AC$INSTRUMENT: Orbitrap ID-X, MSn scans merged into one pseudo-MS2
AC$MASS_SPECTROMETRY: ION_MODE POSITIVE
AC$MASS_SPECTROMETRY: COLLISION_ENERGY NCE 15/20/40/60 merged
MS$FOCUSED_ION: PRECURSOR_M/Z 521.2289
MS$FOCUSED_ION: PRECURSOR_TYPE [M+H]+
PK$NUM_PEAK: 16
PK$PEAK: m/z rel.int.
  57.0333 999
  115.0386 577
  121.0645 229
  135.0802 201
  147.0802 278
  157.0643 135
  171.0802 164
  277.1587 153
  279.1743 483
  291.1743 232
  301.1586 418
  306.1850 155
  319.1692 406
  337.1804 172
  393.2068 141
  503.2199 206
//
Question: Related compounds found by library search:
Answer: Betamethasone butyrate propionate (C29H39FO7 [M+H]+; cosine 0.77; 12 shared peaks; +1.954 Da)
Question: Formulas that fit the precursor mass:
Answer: C22H42Cl2O9 (+2.0 ppm), C24H39Cl2FN4OS (+2.0 ppm), C28H37ClO7 (-2.2 ppm); 172 CHNOPSFCl formulas within 5 ppm
Question: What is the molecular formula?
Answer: C28H37ClO7
Question: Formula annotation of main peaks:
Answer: 503.2199 C28H36ClO6+; 337.1804 C22H25O3+; 171.0802 C12H11O+; 147.0802 C10H11O+; 135.0802 C9H11O+; 121.0645 C8H9O+; 115.0386 C5H7O3+; 57.0333 C3H5O+
Question: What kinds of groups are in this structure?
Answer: ester; ketone; alcohol; steroid-type tetracycle
Question: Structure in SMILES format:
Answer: CCC(=O)OCC(=O)C1(OC(=O)CC)C(C)CC2C3CCC4=CC(=O)C=CC4(C)C3(Cl)C(O)CC21C
Question: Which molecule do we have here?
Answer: Beclomethasone dipropionate
